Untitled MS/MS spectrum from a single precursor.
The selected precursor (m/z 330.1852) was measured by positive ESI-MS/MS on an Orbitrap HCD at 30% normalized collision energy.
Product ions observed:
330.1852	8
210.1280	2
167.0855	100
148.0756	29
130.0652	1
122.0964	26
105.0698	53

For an [M+H]+ ion, the uncharged species has mass 330.1852 - 1.0073 = 329.1779 Da.
5 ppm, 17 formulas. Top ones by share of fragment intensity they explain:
C23H23NO -0.1 ppm, 100%
C20H24FNO2 -3.6 ppm, 100%
C16H20FN7 +4.6 ppm, 86%
Rather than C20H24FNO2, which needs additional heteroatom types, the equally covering C23H23NO is selected (-0.1 ppm, RDBE 13).
Product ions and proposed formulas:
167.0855 C13H11+, loss of C10H13NO
148.0756 C9H10NO+, loss of C14H14
122.0964 C8H12N+, loss of C15H12O
105.0698 C8H9+, loss of C15H15NO
Suggested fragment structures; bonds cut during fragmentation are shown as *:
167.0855 *C(c1ccccc1)c1ccccc1
148.0756 *C(=O)NCCc1ccccc1
122.0964 *NCCc1ccccc1
105.0698 *CCc1ccccc1
What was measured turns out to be O=C(CC(c1ccccc1)c1ccccc1)NCCc1ccccc1, i.e. C23H23NO.
